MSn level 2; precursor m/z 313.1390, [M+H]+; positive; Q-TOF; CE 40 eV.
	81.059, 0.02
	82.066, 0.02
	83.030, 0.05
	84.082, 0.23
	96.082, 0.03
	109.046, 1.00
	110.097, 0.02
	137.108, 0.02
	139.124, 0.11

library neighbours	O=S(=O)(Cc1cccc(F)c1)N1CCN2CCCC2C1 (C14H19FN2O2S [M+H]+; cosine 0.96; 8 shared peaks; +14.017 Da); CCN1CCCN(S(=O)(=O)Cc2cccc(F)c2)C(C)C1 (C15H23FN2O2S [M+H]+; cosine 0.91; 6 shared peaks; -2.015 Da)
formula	C15H21FN2O2S
fragments	139.124 C8H15N2+; 109.046 C7H6F+; 84.082 C5H10N+
smiles	CC1CN2CCCC2CN1S(=O)(=O)Cc1cccc(F)c1
